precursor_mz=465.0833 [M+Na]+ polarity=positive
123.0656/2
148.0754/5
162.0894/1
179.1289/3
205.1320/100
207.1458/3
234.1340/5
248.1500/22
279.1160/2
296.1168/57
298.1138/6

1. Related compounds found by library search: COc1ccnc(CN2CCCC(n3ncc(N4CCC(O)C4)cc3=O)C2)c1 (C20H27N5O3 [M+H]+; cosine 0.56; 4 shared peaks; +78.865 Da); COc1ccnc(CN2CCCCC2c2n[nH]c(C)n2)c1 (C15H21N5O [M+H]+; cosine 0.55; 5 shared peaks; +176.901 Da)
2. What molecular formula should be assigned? C19H27BrN2O3S
3. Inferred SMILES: CC(C)C(=O)NCC1CCCN(C(=O)CS(=O)Cc2ccc(Br)cc2)C1
4. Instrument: Bruker timsTOF Pro 2
5. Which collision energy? 40 eV
6. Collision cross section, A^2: 200.8
